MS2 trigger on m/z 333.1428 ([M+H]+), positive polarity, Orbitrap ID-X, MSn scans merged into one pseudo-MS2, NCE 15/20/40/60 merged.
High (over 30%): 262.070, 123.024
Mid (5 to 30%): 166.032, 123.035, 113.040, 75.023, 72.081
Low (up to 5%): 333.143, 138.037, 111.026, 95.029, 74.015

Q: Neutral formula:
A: C18H21FN2OS
Q: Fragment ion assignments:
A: 262.070 C14H13FNOS+, 166.032 C8H8NOS+, 123.024 C7H4FO+, 75.023 C6H3+, 72.081 C4H10N+
Q: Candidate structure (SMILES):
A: Cc1sc(NC(=O)c2ccccc2F)c(CN2CCCC2)c1C
